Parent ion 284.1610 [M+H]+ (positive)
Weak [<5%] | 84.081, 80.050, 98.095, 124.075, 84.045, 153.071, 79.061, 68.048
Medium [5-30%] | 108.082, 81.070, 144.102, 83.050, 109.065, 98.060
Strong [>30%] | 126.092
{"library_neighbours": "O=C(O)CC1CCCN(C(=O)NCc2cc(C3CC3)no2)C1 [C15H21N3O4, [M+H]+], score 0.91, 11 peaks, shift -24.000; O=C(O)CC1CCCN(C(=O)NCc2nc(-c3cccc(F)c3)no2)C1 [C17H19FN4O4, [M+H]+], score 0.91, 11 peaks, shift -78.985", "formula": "C13H21N3O4", "smiles": "NC(=O)C1CC(NC(=O)N2CCCC(CC(=O)O)C2)C1", "instrument": "Bruker timsTOF Pro 2", "collision_energy": "40 eV", "ccs": "168.5"}
